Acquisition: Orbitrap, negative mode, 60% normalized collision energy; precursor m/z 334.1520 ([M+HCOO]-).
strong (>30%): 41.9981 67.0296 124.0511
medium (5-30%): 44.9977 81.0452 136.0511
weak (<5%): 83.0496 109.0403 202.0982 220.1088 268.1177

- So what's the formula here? C14H19N5O2
- What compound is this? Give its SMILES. Cc1cc(=O)[nH]c(NC2CC(Cn3cccn3)CC2O)n1
